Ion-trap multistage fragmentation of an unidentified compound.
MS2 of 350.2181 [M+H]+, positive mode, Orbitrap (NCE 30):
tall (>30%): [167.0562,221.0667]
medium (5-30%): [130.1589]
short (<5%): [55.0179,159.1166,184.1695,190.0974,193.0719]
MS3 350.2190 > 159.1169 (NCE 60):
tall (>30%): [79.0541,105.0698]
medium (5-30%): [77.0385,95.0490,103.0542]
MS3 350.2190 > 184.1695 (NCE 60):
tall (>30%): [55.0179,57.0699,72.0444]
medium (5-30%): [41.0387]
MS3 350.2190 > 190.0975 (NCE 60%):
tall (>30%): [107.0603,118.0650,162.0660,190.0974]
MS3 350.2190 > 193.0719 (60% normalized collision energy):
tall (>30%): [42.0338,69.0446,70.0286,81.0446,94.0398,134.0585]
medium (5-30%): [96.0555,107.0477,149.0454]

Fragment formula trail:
C17H28N5O3+ -(C6H6N4O2)-> C11H22NO+
C17H28N5O3+ -(C9H19NO)-> C8H9N4O2+
Formula	C17H27N5O3
Smiles	CC(C)CN(CC(C)C)C(=O)CCn1c(=O)c2[nH]cnc2n(C)c1=O
